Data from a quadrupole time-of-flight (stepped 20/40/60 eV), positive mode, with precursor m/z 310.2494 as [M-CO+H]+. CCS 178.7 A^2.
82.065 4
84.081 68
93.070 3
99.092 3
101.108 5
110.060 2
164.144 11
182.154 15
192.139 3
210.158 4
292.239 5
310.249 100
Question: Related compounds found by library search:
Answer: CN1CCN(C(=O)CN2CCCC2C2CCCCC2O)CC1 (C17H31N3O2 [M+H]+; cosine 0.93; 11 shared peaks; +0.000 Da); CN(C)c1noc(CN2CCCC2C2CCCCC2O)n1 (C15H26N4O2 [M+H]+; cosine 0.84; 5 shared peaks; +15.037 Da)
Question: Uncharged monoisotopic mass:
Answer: 337.2365
Question: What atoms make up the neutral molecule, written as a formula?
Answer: C18H31N3O3
Question: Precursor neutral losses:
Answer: H2O (water) to 292.239
Question: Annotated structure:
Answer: CCOC1CC2(CCN(CC(=O)N3CCCC(NC(C)=O)C3)C2)C1
